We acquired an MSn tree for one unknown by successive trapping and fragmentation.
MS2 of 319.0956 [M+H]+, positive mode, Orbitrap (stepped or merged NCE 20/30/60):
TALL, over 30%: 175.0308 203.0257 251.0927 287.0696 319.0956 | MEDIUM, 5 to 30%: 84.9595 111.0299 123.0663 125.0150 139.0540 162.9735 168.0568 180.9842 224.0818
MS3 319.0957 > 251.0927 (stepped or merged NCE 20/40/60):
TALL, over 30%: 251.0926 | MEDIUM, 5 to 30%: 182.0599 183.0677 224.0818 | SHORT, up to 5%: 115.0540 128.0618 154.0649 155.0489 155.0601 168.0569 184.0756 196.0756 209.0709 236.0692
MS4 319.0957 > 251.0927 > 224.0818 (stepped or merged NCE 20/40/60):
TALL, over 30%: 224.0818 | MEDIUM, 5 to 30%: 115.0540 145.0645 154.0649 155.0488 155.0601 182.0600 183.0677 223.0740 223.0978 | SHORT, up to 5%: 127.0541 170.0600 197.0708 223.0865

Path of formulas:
C15H16ClN4O2+ -(CH5ClO)-> C14H11N4O+ -(CHN)-> C13H10N3O+
1. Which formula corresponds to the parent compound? C15H15ClN4O2
2. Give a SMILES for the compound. Clc1ccccc1C1C(C(=O)OC)=C(CC)N=C2N=CNN21
